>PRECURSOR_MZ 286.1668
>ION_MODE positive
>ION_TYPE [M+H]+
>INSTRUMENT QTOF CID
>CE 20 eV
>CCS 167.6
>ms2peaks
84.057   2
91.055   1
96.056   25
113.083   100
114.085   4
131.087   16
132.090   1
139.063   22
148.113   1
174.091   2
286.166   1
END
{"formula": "C15H19N5O", "precursor_ion": "C15H20N5O+", "fragments": "139.063 C5H7N4O+; 131.087 C10H11+; 113.083 C4H9N4+; 96.056 C4H6N3+", "groups": "urea; benzene ring", "smiles": "Cc1n[nH]c(CNC(=O)NCC2CC2c2ccccc2)n1"}
